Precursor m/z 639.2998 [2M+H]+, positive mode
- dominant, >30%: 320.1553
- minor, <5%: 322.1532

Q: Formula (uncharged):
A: C15H21N5OS
Q: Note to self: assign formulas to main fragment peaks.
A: 320.1553 C15H22N5OS+
Q: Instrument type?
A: Bruker timsTOF Pro 2
Q: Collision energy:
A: 20 eV
Q: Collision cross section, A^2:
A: 243.3
